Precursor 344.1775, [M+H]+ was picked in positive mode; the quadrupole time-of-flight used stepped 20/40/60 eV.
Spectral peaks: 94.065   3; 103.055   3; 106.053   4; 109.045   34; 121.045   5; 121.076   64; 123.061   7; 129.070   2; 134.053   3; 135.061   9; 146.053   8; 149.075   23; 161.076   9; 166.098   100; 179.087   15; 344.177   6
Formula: C19H22FN3O2
Smiles: C(=O)(NC1(c2cccc(F)c2)CCOCC1)c1cc(N(C)C)ccn1
Name: 4-(dimethylamino)-N-[4-(3-fluorophenyl)oxan-4-yl]pyridine-2-carboxamide
